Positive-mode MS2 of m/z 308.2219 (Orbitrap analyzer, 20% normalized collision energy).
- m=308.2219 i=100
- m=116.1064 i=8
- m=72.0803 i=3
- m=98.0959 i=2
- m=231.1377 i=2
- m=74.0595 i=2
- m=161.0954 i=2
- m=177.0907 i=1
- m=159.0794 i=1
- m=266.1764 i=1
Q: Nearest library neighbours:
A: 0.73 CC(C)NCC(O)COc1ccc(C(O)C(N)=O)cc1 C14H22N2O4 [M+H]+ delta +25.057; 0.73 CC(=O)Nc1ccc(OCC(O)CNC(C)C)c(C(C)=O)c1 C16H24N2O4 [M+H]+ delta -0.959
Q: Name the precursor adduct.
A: [M+H]+
Q: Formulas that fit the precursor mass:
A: C18H29NO3 (-0.4 ppm), C13H30ClN5O (+2.4 ppm), C12H30N5O2P (+3.0 ppm), C15H30FNO4 (-4.1 ppm); 7 CHNOPSFCl formulas within 5 ppm
Q: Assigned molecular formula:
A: C18H29NO3
Q: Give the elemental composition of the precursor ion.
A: C18H30NO3+
Q: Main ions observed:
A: 116.1064 C6H14NO+, 72.0803 C4H10N+
Q: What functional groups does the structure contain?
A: alcohol, secondary amine, benzene ring
Q: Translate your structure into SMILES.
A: CC(C)NCC(O)COc1ccc(CCOCC2CC2)cc1
Q: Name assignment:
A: Levobetaxolol
